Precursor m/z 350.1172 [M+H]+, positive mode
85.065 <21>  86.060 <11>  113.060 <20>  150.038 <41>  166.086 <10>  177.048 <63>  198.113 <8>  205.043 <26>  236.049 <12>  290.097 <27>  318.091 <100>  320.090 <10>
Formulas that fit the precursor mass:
C16H19N3O4S (+0.8 ppm), C8H18ClF2N7O4 (+6.4 ppm), C11H25FNO6PS (-7.2 ppm), C13H23N3O4S2 (-8.8 ppm); 83 CHNOPSFCl formulas within 10 ppm
Based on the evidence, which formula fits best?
C16H19N3O4S
Groups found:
amide; methoxy; morpholine; thiophene
In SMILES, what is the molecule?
COC(C(=O)N1CCOCC1c1nc(-c2cccs2)no1)C1CC1
MS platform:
Bruker timsTOF Pro 2
Energy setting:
20 eV
CCS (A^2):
179.8
